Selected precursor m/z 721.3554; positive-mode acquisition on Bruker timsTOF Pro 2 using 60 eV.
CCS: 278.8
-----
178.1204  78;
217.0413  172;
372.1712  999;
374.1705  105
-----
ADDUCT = [2M+Na]+
FORMULA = C18H27N3O2S
SMILES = Cc1cnc(C(NC(=O)N2CCC(C3CCCO3)CC2)C2CC2)s1
